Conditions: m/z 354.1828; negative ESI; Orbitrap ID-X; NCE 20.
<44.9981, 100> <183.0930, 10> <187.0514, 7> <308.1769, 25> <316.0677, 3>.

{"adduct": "[M+HCOO]-", "formula": "C19H23N3O", "fragments": "308.1769 C19H22N3O-, 183.0930 C12H11N2-", "neutral_losses": "CH2O2 (formic acid from the adduct) to 308.1769", "groups": "aniline nitrogen; urea; benzene ring", "smiles": "O=C(Nc1ccc(Nc2ccccc2)cc1)NC1CCCCC1"}
